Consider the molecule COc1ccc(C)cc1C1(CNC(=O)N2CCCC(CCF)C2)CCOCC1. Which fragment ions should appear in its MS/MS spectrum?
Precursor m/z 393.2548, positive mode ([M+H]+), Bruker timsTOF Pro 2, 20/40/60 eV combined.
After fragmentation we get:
mz_values = np.array([95.0862, 132.1193, 138.0926, 158.0988, 175.1235, 201.1286, 271.1827, 393.2552])
intensity_values = np.array([19.6, 48.3, 10.5, 25.1, 23.9, 6.4, 8.3, 100.0])
ion = ["C7H11+", "C7H15FN+", "", "C8H13FNO+", "C11H15N2+", "", "C14H24FN2O2+", "C22H34FN2O3+"]
Collision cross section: 190.0
